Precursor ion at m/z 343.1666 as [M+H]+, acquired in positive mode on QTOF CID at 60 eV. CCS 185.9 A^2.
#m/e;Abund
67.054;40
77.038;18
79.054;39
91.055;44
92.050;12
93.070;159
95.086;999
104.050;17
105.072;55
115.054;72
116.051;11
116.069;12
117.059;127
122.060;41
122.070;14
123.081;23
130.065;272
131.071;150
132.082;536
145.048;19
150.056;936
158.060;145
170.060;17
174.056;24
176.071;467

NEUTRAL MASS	342.1580
FRAGMENTS	150.056 C8H8NO2+, 132.082 C9H10N+, 95.086 C7H11+
DIAGNOSTIC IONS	91.055 = benzyl/tropylium
FORMULA	C19H22N2O4
RDBE	10
SMILES	O=C(O)c1ccc2c(c1)CCC(NC(=O)C1CCCC13CC3)C(=O)N2
